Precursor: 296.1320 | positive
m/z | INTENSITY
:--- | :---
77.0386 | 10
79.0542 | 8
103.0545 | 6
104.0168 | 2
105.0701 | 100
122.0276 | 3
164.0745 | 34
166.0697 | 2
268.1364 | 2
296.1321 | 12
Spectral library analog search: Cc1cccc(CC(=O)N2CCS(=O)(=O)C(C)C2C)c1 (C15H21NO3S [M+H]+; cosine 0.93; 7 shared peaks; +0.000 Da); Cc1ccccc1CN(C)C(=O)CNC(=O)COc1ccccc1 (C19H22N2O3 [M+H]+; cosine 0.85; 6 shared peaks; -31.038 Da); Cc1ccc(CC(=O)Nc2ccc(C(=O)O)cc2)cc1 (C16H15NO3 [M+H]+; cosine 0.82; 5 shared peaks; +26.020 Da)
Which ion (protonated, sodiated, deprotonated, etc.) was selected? [M+H]+
Exact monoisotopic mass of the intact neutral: 295.1242
Provide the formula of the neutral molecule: C15H21NO3S
What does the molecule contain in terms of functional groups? amide, sulfone, benzene ring
Best-matching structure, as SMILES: Cc1cccc(CC(=O)N2CCC(C)S(=O)(=O)CC2)c1
Instrument: Bruker timsTOF Pro 2
CE: 20/40/60 eV combined
CCS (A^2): 164.0
